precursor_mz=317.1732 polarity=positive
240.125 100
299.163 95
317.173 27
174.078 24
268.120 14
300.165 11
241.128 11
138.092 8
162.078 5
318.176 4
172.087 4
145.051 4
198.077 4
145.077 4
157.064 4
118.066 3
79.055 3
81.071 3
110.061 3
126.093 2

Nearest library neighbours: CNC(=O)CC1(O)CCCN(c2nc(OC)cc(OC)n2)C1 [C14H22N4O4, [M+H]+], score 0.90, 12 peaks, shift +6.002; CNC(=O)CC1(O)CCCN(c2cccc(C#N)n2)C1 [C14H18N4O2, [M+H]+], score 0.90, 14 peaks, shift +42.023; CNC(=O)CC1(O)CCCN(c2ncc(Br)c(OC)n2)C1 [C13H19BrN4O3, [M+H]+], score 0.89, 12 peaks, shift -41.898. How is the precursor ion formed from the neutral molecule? [M+H]+. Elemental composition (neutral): C15H20N6O2. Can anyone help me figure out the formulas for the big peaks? 299.163 C15H19N6O+, 240.125 C13H14N5+, 174.078 C8H8N5+. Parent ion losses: H2O (water) to 299.163. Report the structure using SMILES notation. CNC(=O)CC1(O)CCCN(c2cncc(-n3cccn3)n2)C1. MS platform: Bruker timsTOF Pro 2. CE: stepped 20/40/60 eV. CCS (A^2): 167.1.
